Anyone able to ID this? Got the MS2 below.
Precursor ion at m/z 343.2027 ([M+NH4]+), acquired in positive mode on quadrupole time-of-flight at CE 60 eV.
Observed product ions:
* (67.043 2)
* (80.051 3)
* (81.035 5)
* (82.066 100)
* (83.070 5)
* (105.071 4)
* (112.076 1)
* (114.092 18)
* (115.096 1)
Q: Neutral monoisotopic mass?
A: 325.1703
Q: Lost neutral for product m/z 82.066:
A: C13H16FN5
Q: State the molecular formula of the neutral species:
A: C18H20FN5
Q: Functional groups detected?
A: tertiary amine; benzene ring; piperidine; aryl fluoride
Q: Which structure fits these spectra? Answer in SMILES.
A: Fc1ccc(CN2CCC(Nc3ncnn4cccc34)CC2)cc1
